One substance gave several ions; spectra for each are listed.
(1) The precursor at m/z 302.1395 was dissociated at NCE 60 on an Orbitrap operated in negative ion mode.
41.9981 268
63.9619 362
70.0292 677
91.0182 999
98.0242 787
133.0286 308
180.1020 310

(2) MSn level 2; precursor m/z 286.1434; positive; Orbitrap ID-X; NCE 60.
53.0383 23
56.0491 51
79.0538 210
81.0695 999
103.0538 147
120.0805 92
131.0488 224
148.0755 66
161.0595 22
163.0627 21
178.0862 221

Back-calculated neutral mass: 303.1468 from 302.1395 as [M-H]-; 303.1467 from 286.1434 as [M+H-H2O]+.
{"formula": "C17H21NO4", "fragments": "from the [M-H]- precursor, 98.0242 C4H4NO2-; 70.0292 C3H4NO-; 41.9981 CNO-", "smiles": "CC(O)(CNC(=O)C1CC=CCC1)c1ccc2c(c1)OCO2"}
